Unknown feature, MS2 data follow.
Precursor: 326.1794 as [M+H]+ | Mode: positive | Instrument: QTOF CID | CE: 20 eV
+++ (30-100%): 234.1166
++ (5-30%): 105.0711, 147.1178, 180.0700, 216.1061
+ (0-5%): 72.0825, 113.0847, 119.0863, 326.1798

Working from [M+H]+: M = 326.1794 - 1.0073 = 325.1721 Da.
Of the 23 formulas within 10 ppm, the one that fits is C17H27NO3S (+2.9 ppm, RDBE 5).
Explaining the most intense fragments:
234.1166 C10H20NO3S+, loss of C7H8
216.1061 C10H18NO2S+, loss of C7H10O
180.0700 C6H14NO3S+, loss of C11H14
147.1178 C11H15+, loss of C6H13NO3S
72.0825 C4H10N+, loss of C13H18O3S
Each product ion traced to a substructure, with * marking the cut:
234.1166 *C(C)(C)CNC(=O)CS(=O)(=O)CC(C)C
180.0700 *NC(=O)CS(=O)(=O)CC(C)C
147.1178 *CC(C)(C)c1ccccc1C
72.0825 *NCC(*)(C)C
Assigned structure Cc1ccccc1C(C)(C)CNC(=O)CS(=O)(=O)CC(C)C; molecular formula C17H27NO3S.
